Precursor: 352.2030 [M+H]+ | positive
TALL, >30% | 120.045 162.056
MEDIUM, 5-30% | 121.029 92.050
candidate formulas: C12H27FN7O2P (+2.7 ppm), C21H25N3O2 (+3.0 ppm), C15H27F2N3O4 (-3.5 ppm), C16H25F4N3O (+6.7 ppm); 32 CHNOPSFCl formulas within 10 ppm
formula: C21H25N3O2
rdbe: 11
groups: amide; aniline nitrogen; benzene ring; piperazine
smiles: CC(=O)Nc1ccc(C(=O)N2CCN(c3cccc(C)c3C)CC2)cc1
instrument: Bruker timsTOF Pro 2
collision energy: 40 eV
ccs: 195.8
